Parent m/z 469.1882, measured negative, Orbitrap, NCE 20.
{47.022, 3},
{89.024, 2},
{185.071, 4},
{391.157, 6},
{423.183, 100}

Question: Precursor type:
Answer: [M+HCOO]-
Question: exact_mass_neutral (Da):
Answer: 424.1899
Question: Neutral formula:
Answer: C26H24N4O2
Question: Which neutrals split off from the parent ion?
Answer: CH2O2 (formic acid from the adduct) to 423.183
Question: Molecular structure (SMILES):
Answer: COCCn1c(C(=O)NC(c2ccccc2)c2nc3ccccc3[nH]2)cc2ccccc21
Question: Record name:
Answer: N-[1H-benzimidazol-2-yl(phenyl)methyl]-1-(2-methoxyethyl)-1H-indole-2-carboxamide
